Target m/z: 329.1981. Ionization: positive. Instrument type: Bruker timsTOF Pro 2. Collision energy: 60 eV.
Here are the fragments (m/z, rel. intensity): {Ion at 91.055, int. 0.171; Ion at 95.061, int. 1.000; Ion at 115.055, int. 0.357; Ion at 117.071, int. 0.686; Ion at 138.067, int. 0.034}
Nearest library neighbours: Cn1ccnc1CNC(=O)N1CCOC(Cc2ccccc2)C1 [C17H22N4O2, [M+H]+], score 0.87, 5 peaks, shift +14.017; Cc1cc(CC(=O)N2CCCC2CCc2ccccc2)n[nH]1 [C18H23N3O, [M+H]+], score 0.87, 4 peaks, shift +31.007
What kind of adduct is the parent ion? [M+H]+
Formula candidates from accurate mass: C13H27F3N4S (-0.1 ppm), C12H30Cl2N6 (-0.2 ppm), C18H24N4O2 (+2.7 ppm), C18H32OS2 (+4.2 ppm), C11H29FN6S2 (+8.9 ppm); 29 CHNOPSFCl formulas within 10 ppm
Which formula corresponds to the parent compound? C18H24N4O2
Fragment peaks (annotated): 138.067 C6H8N3O+, 117.071 C9H9+, 115.055 C9H7+, 95.061 C5H7N2+, 91.055 C7H7+
Proposed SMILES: Cn1ccnc1CNC(=O)N(CCCO)C1CCc2ccccc21
